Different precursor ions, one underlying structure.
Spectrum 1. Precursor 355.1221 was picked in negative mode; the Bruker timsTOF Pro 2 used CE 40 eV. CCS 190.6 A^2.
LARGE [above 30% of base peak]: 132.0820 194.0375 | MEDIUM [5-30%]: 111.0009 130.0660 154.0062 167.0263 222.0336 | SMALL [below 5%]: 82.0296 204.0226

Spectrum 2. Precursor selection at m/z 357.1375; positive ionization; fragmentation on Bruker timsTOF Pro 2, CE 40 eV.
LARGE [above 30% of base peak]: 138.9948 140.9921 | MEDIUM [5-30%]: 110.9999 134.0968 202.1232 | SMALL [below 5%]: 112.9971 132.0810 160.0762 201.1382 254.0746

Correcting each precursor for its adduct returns 356.1294 from 355.1221 as [M-H]-, 356.1302 from 357.1375 as [M+H]+.
Molecular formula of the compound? C20H21ClN2O2. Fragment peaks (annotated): from the [M-H]- precursor, 222.0336 C11H9ClNO2-, 194.0375 C10H9ClNO-, 154.0062 C7H5ClNO-, 132.0820 C9H10N-, 111.0009 C6H4Cl-. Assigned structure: O=C(CCCNC(=O)c1ccc(Cl)cc1)Nc1ccc2c(c1)CCC2.
